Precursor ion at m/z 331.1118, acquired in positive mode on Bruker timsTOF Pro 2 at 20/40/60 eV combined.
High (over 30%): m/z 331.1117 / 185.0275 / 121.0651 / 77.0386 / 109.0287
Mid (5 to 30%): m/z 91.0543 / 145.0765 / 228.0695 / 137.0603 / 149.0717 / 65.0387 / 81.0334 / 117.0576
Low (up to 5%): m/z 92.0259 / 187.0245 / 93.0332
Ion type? [M+H]+. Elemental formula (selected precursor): C17H19N2O3S+. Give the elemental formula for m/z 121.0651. C8H9O+. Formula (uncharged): C17H18N2O3S. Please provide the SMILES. CCOc1ccc(S(=O)(=O)N2CCN=C2c2ccccc2)cc1.
